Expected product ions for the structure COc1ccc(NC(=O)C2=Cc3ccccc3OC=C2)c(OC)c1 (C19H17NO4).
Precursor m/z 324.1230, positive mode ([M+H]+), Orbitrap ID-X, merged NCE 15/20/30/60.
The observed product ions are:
171.044[100] C11H7O2+
143.049[35] C10H7O+
115.054[30] C9H7+
324.123[21] C19H18NO4+
